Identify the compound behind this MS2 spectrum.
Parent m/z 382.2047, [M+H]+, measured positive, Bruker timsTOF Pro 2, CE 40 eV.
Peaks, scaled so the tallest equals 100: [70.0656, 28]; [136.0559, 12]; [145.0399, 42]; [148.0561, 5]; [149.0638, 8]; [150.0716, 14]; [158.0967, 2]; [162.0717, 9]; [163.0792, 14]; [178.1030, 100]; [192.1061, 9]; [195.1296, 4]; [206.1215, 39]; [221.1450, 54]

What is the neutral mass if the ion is [M+H]+? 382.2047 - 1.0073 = 381.1974 Da.
Accurate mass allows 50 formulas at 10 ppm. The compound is C21H24FN5O (+2.5 ppm, 12 rings plus double bonds).
Major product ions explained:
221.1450 C13H18FN2+, loss of C8H7N3O
206.1215 C12H15FN2+, loss of C9H10N3O
178.1030 C11H13FN+, loss of C10H12N4O
145.0399 C8H5N2O+, loss of C13H20FN3
70.0656 C4H8N+, loss of C17H17FN4O
Assigned: N-{1-[5-fluoro-2-(4-methylpiperazin-1-yl)phenyl]ethyl}-1H-indazole-3-carboxamide / C21H24FN5O / CC(NC(=O)c1n[nH]c2ccccc12)c1cc(F)ccc1N1CCN(C)CC1
